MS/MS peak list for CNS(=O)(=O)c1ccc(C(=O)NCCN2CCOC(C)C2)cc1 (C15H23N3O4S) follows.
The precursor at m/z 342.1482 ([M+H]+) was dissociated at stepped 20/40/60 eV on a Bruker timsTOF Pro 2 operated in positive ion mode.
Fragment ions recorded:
strong [> 30 %]: 134.0605 [C8H8NO+]	198.0225 [C8H8NO3S+]	241.0648 [C10H13N2O3S+]	342.1492 [C15H24N3O4S+]
medium [5–30 %]: 102.0914 [C5H12NO+]	106.0657 [C7H8N+]	121.0287	147.0684 [C9H9NO+]	243.0620
weak [≤ 5 %]: 79.0548 [C6H7+]	93.0337 [C6H5O+]	104.0263
Ion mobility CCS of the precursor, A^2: 187.0
